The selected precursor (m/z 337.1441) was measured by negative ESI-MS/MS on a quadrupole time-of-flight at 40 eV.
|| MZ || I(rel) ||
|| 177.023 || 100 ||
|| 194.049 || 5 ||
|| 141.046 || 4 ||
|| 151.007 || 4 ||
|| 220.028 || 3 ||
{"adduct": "[M-H]-", "formula": "C16H23ClN4O2", "groups": "alcohol; urea; benzene ring; imidazole; aryl chloride", "name": "1-[1-(5-chloro-1H-1,3-benzodiazol-2-yl)ethyl]-3-ethyl-3-(2-hydroxy-2-methylpropyl)urea", "smiles": "CCN(CC(C)(C)O)C(=O)NC(C)c1nc2cc(Cl)ccc2[nH]1"}
